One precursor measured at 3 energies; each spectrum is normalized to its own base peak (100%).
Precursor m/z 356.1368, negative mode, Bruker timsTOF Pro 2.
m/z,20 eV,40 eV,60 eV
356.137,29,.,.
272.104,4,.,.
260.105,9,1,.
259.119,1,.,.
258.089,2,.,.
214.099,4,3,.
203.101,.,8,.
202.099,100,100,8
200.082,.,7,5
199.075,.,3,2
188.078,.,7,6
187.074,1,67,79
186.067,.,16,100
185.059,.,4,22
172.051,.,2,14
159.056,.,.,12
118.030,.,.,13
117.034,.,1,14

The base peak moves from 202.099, C11H12N3O-, at the lowest energy to 186.067, C10H8N3O-, at the highest.
Ion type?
[M-H]-
Peak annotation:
202.099 C11H12N3O-; 186.067 C10H8N3O-
Composition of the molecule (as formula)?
C17H19N5O4
SMILES:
COc1cccc(-c2cc(NC(=O)COCc3nc(C)no3)n(C)n2)c1
